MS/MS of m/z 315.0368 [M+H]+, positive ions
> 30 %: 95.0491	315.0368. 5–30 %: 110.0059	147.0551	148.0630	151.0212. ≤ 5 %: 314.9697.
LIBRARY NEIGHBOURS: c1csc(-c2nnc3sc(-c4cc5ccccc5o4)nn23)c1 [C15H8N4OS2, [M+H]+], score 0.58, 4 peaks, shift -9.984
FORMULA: C14H10N4OS2
FRAGMENTS: 95.0491 C6H7O+
SMILES: COc1cccc(-c2nn3c(-c4cccs4)nnc3s2)c1
NAME: 6-(3-methoxyphenyl)-3-(thiophen-2-yl)[1,2,4]triazolo[3,4-b][1,3,4]thiadiazole
INSTRUMENT: Orbitrap ID-X
COLLISION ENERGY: NCE 20/45/60 merged
